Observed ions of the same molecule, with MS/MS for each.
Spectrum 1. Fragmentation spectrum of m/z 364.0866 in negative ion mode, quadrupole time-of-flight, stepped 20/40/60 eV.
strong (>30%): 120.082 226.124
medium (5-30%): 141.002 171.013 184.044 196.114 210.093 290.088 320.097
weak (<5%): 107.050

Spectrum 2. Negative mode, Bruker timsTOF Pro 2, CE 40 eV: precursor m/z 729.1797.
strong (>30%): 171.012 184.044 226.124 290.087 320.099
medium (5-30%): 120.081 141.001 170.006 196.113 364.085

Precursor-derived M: 365.0939 from 364.0866 as [M-H]-, 365.0935 from 729.1797 as [2M-H]-.
formula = C17H19NO6S
fragments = from the [M-H]- precursor, 320.097 C16H18NO4S-, 290.088 C15H16NO3S-, 184.044 C8H10NO2S-, 171.013 C7H7O3S-, 120.082 C8H10N-
smiles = COc1cc(S(=O)(=O)N(C)c2cccc(C)c2)cc(C(=O)O)c1OC
